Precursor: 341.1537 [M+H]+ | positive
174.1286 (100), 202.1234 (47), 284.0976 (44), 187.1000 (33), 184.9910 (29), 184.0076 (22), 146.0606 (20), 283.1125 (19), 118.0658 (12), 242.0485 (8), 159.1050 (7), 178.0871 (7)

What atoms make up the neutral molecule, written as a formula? C16H24N2O4S
Parent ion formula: C16H25N2O4S+
Main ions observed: 284.0976 C13H18NO4S+; 202.1234 C13H16NO+; 187.1000 C12H13NO+; 184.0076 C7H6NO3S+; 174.1286 C12H16N+
Structure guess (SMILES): CC(CO)NS(=O)(=O)c1ccc(C(=O)N2CCC(C)(C)C2)cc1
Instrument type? Bruker timsTOF Pro 2
Collision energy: 40 eV
Collision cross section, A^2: 187.9
